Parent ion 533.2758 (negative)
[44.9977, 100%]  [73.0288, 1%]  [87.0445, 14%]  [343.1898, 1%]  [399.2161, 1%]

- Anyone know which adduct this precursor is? [M+HCOO]-
- Exact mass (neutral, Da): 488.2774
- Candidate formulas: C28H40O7 (+0.4 ppm), C21H40N6O5S (-1.0 ppm), C21H37FN6O6 (+3.6 ppm), C17H42ClN8O4P (+4.3 ppm), C20H45ClN4O5S (-4.8 ppm); 75 CHNOPSFCl formulas within 5 ppm
- Deduce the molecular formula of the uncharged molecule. C28H40O7
- Which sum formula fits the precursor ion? C29H41O9-
- Annotate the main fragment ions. 87.0445 C4H7O2-, 44.9977 CHO2-
- Total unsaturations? 9
- Assigned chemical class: Steroids and steroid derivatives / Pregnane steroids
- Structure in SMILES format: C1(OC(=O)CCC)(C(=O)COC(=O)CC)CCC2C3CCC4=CC(=O)CCC4(C)C3C(O)CC21C
- Compound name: Hydrocortisone buteprate
- MS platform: Orbitrap ID-X
- CE: NCE 20%
